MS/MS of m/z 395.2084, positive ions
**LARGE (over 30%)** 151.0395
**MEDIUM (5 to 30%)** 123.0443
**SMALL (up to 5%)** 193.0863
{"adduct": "[M+H]+", "formula": "C22H26N4O3", "fragments": "151.0395 C8H7O3+, 123.0443 C7H7O2+", "smiles": "COc1cc(C(=O)N2CCC(c3nnc4ccccn34)CC2)ccc1OC(C)C", "name": "1-[3-methoxy-4-(propan-2-yloxy)benzoyl]-4-{[1,2,4]triazolo[4,3-a]pyridin-3-yl}piperidine", "instrument": "Bruker timsTOF Pro 2", "collision_energy": "40 eV", "ccs": "201.5"}
